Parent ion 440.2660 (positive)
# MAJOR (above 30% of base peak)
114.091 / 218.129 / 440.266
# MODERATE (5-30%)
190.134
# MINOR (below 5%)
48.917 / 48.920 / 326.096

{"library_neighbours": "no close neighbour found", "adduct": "[M+H]+", "formula": "C24H33N5O3", "precursor_ion": "C24H34N5O3+", "fragments": "218.129 C12H16N3O+; 190.134 C11H16N3+; 114.091 C6H12NO+", "smiles": "Cc1cc(C)nc(N2CCCC(C(=O)Nc3ccccc3OCCN3CCOCC3)C2)n1", "name": "EiM08-38574", "instrument": "Orbitrap ID-X", "collision_energy": "NCE 20"}
